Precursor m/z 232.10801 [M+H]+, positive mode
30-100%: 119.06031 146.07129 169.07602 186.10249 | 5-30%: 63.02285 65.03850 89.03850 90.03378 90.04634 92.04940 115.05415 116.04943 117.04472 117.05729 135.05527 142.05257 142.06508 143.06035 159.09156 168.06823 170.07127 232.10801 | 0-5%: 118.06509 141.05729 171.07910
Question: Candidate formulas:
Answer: C12H13N3O2 (-0.2 ppm), C9H17ClF3N (+2.5 ppm), C7H14ClN7 (+3.5 ppm), C7H16F3N3S (-4.2 ppm)
Question: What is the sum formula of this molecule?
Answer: C12H13N3O2
Question: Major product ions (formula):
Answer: 186.10249 C11H12N3+; 170.07127 C10H8N3+; 169.07602 C11H9N2+; 146.07129 C8H8N3+; 143.06035 C9H7N2+
Question: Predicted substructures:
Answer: carboxylic acid; pyridine; pyrazole
Question: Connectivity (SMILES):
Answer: Cc1cnc2c(c1)c(C1CC1)nn2CC(=O)O
Question: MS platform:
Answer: Orbitrap ID-X, MSn scans merged into one pseudo-MS2
Question: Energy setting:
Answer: NCE 20/30/40/60 merged
